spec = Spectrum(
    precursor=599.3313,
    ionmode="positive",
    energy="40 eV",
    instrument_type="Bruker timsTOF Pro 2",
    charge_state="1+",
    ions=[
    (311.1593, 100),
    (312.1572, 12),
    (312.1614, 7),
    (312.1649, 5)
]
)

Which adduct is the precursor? [2M+Na]+
What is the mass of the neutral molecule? 288.1699
State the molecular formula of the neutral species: C14H20N6O
Precursor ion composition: C28H40N12NaO2+
